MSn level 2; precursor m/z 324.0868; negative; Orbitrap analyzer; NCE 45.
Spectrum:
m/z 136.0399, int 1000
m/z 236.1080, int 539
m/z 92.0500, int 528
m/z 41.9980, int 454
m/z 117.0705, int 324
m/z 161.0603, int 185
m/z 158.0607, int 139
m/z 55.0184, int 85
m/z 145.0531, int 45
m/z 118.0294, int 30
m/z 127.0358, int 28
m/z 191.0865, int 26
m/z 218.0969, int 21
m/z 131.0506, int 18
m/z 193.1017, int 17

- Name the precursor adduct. [M-H]-
- Elemental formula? C18H15NO5
- Resolved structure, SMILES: CC1(C(=O)Nc2ccccc2C(=O)O)Cc2ccccc2C(=O)O1
